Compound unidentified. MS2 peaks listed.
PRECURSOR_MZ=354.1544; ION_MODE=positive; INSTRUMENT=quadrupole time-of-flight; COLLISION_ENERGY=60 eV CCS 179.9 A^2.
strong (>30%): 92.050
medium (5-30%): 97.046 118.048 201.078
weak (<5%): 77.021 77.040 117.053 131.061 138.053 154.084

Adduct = [M+H]+
Neutral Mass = 353.1463
Precursor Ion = C16H19F3N5O+
Fragments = 201.078 C10H9N4O+; 118.048 C5H6F2N+; 117.053 C6H7F2+
Formula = C16H18F3N5O
Rdbe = 9
Groups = urea; pyridine; piperidine; pyrazole; trifluoromethyl
Smiles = O=C(Nc1ccnn1Cc1ccccn1)N1CCC(C(F)(F)F)CC1
